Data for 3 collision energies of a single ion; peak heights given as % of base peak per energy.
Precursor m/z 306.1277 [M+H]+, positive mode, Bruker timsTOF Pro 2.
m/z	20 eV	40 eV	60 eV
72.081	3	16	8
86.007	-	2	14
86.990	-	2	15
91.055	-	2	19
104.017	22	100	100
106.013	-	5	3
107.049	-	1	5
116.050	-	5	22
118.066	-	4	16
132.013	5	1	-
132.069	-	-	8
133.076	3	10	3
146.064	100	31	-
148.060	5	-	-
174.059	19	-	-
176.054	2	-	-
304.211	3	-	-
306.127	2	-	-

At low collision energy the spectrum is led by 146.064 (C6H12NOS+); at high energy, 104.017 (C3H6NOS+) takes over.
1. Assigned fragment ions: 146.064 C6H12NOS+; 133.076 C8H9N2+; 104.017 C3H6NOS+; 91.055 C7H7+; 86.990 C3H3OS+; 86.007 C3H4NS+; 72.081 C4H10N+
2. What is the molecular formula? C15H19N3O2S
3. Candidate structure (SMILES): Cc1ccccc1-c1noc(CSCC(=O)NC(C)C)n1
